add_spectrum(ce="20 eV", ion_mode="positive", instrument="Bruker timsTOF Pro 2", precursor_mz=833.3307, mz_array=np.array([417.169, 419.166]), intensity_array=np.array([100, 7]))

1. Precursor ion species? [2M+H]+
2. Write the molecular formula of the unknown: C21H25ClN4O3
3. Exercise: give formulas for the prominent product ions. 417.169 C21H26ClN4O3+
